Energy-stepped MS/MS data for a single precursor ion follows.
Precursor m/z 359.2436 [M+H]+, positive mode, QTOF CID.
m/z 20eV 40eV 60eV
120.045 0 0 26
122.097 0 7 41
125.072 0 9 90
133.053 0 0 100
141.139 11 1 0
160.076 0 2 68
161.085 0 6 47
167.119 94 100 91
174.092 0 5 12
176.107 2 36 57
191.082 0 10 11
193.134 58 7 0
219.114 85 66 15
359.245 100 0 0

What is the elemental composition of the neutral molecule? C20H30N4O2. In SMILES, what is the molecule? N(C(=O)NCC1CCN(C2CC2)C1)C1CCN(c2ccccc2OC)C1.
